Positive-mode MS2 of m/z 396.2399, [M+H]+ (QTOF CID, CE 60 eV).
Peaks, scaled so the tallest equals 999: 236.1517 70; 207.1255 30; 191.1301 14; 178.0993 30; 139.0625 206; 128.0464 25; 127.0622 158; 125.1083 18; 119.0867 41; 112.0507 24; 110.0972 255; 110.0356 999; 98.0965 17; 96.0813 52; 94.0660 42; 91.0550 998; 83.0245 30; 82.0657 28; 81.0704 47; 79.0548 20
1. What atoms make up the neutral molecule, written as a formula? C22H29N5O2
2. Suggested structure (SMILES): CCC(CC(=O)N1CCC2(CCN(C(=O)c3ncn(C)n3)C2)C1)c1ccccc1
3. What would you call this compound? 1-[7-(1-methyl-1H-1,2,4-triazole-3-carbonyl)-2,7-diazaspiro[4.4]nonan-2-yl]-3-phenylpentan-1-one
